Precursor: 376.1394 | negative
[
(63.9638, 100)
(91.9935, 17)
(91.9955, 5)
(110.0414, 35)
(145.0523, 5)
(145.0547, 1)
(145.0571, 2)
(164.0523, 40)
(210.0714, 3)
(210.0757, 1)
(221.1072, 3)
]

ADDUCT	[M-H]-
NEUTRAL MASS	377.1461
CANDIDATE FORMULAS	C11H27N3O9S (-0.3 ppm), C20H24FNO3S (+1.5 ppm), C10H25F2N7O2S2 (-3.3 ppm), C21H17F2N5 (+3.9 ppm), C11H29FN5O2PS2 (-4.7 ppm); 91 CHNOPSFCl formulas within 10 ppm
FORMULA	C20H24FNO3S
FRAGMENTS	164.0523 C9H7FNO-; 145.0523 C9H7NO-; 110.0414 C6H5FN-; 91.9935 C2H4O2S-; 63.9638 O2S-
GROUPS	amide; sulfone; benzene ring; aryl fluoride
NAME	2-[(4-tert-butylphenyl)methanesulfonyl]-N-(2-fluorophenyl)propanamide
SMILES	CC(C(=O)Nc1ccccc1F)S(=O)(=O)Cc1ccc(C(C)(C)C)cc1
INSTRUMENT	Bruker timsTOF Pro 2
COLLISION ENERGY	40 eV
CCS	195.0
